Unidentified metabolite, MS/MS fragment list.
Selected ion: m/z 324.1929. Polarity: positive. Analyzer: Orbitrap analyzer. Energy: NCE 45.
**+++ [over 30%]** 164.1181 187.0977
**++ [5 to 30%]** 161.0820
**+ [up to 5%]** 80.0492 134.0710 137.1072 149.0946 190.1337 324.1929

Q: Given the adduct [M+H]+, what is the neutral mass? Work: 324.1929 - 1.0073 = 323.1856 Da.
Searched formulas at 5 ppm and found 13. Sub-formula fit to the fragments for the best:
C9H22F5N7 -0.2 ppm, 60%
C17H21N7 -0.7 ppm, 100%
C14H22FN7O -4.2 ppm, 100%
C16H25F4NO -5.0 ppm, 61%
Rather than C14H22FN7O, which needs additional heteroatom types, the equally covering C17H21N7 is selected (-0.7 ppm, RDBE 11).
Observed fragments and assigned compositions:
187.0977 C10H11N4+, loss of C7H11N3
164.1181 C9H14N3+, loss of C8H8N4
161.0820 C8H9N4+, loss of C9H13N3
Portions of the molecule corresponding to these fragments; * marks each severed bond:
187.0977 *CCN(CC*)c1nccn2nccc12
Confirmed: CCc1c(C)ncnc1N1CCN(c2nccn3nccc23)CC1 (C17H21N7).
